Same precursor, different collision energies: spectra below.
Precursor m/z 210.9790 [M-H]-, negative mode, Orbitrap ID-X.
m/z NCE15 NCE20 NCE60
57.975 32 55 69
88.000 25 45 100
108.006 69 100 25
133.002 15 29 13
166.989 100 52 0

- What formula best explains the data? C5H3F3N2O2S
- Proposed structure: Nc1nc(C(=O)O)c(C(F)(F)F)s1
